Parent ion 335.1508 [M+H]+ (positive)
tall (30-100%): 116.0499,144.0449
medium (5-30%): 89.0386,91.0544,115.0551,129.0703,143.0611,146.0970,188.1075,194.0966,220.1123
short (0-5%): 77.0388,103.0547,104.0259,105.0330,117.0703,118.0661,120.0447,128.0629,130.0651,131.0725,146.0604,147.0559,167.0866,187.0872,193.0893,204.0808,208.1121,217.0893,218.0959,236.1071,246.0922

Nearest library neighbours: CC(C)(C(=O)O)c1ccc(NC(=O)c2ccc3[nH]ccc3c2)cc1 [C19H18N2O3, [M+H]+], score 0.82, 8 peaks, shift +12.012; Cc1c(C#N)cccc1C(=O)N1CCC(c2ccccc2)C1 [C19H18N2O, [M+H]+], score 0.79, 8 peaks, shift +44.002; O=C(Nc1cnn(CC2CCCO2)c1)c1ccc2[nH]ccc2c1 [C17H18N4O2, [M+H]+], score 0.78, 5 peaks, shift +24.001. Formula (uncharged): C19H18N4O2. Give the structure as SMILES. O=C(c1ccccc1-n1ccnn1)N1CCOC(c2ccccc2)C1. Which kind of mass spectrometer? Bruker timsTOF Pro 2. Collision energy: 40 eV. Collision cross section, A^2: 174.3.
